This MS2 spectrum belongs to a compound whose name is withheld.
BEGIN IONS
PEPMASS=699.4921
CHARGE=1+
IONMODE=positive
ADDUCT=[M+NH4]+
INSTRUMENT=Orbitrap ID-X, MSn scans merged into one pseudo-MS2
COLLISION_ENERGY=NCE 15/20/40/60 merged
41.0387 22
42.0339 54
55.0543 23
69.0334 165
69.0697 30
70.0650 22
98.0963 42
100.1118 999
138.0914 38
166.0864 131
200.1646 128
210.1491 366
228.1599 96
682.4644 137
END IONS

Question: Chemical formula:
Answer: C36H63N3O9
Question: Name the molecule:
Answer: Enniatin A
Question: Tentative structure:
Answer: CCC(C)C1C(=O)OC(C(C)C)C(=O)N(C)C(C(C)CC)C(=O)OC(C(C)C)C(=O)N(C)C(C(C)CC)C(=O)OC(C(C)C)C(=O)N1C
Question: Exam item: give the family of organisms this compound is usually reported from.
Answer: Nectriaceae
